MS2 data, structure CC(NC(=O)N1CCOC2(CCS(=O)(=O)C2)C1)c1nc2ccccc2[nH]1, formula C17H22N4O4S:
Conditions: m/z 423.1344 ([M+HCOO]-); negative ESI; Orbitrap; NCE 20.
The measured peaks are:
MAJOR [above 30% of base peak]: m/z 186.067 [C10H8N3O-] 377.129 [C17H21N4O4S-]
MODERATE [5-30%]: m/z 143.061 247.119
MINOR [below 5%]: m/z 160.087 [C9H10N3-] 313.167 [C17H21N4O2-]
